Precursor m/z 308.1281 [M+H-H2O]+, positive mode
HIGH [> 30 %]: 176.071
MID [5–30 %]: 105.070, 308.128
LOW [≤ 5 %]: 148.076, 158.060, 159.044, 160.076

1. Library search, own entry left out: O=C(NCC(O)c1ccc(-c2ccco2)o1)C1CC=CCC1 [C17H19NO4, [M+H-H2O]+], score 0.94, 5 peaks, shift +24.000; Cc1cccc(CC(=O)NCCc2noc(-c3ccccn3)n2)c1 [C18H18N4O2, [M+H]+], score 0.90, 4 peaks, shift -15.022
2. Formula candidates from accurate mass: C19H19NO4 (-0.1 ppm), C11H21ClFN5O3 (-0.9 ppm), C11H23N3O6S (+1.9 ppm); 23 CHNOPSFCl formulas within 5 ppm
3. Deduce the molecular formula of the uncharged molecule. C19H19NO4
4. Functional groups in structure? amide, alcohol, benzene ring, furan
5. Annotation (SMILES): Cc1cccc(CC(=O)NCC(O)c2ccc(-c3ccco3)o2)c1
6. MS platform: Orbitrap ID-X
7. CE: NCE 15
